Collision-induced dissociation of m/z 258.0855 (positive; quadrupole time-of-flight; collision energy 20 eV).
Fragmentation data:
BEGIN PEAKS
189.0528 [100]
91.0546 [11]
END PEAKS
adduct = [M+H]+
neutral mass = 257.0776
candidate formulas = C6H16FN5OS2 (+0.8 ppm), C7H16ClN3O5 (+1.5 ppm), C11H10F3N3O (+2.4 ppm), C13H11N3O3 (-7.1 ppm), C8H11N5O5 (+8.6 ppm); 20 CHNOPSFCl formulas within 10 ppm
formula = C11H10F3N3O
fragments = 189.0528 C9H8F3O+, 91.0546 C7H7+
diagnostic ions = 91.0546 = benzyl/tropylium
smiles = FC(F)(F)COc1ccccc1Cn1ccnn1
